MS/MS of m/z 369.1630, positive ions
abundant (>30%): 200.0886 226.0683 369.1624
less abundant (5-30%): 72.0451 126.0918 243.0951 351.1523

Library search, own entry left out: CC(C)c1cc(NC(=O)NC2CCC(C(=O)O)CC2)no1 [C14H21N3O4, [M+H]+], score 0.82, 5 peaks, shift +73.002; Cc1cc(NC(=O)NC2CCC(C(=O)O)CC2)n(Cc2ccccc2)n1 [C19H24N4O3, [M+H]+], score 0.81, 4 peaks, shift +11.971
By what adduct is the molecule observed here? [M+H]+
exact_mass_neutral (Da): 368.1548
Formula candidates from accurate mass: C21H24N2O2S (-0.3 ppm), C18H22F2N2O4 (+2.6 ppm), C12H24F4N2O6 (-3.6 ppm), C20H29ClO2S (-5.3 ppm); 80 CHNOPSFCl formulas within 10 ppm
Molecular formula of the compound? C18H22F2N2O4
Peak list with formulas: 351.1523 C18H21F2N2O3+, 243.0951 C11H13F2N2O2+, 226.0683 C11H10F2NO2+, 200.0886 C10H12F2NO+, 126.0918 C7H12NO+, 72.0451 C3H6NO+
Neutral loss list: H2O (water) to 351.1523
Functional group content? carboxylic acid, urea, benzene ring, morpholine, aryl fluoride
Deduced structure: O=C(O)C1CCC(NC(=O)N2CCOC(c3ccc(F)c(F)c3)C2)CC1
Instrument: Bruker timsTOF Pro 2
Collision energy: 20 eV
CCS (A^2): 189.3
